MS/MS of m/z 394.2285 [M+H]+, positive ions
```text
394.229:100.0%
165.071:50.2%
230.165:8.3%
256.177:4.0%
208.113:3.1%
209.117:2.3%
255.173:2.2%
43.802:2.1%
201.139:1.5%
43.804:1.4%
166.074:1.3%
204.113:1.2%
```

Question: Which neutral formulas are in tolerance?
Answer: C17H36N3O3PS (-0.7 ppm), C24H28FN3O (-1.1 ppm), C11H27F4N9O2 (-3.0 ppm); 23 CHNOPSFCl formulas within 5 ppm
Question: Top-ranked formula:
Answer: C24H28FN3O
Question: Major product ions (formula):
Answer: 230.165 C14H20N3+, 208.113 C12H15FNO+, 165.071 C10H10FO+
Question: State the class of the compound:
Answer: Carbonyl compounds
Question: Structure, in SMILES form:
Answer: CN1CCN2c3c(cccc31)C1CN(CCCC(=O)c3ccc(F)cc3)CCC12
Question: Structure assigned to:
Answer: lumateperone
Question: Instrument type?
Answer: Orbitrap ID-X
Question: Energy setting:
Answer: NCE 20%
